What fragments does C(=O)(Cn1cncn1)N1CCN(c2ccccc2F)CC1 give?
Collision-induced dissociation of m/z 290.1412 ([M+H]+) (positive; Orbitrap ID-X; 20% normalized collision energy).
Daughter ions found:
110.035:9[C4H4N3O+] 153.077:4[C6H9N4O+] 178.090:4[C10H11FN2+] 179.097:16[C10H12FN2+] 181.113:53[C10H14FN2+] 221.108:3[C12H14FN2O+] 247.099:2[C12H12FN4O+] 290.141:100[C14H17FN5O+]
